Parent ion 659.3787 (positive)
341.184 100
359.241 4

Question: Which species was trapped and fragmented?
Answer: [2M+Na]+
Question: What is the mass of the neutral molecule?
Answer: 318.1943
Question: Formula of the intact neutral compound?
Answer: C18H26N2O3
Question: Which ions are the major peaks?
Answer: 341.184 C18H26N2NaO3+
Question: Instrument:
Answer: Bruker timsTOF Pro 2
Question: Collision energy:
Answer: stepped 20/40/60 eV
Question: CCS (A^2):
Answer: 258.2
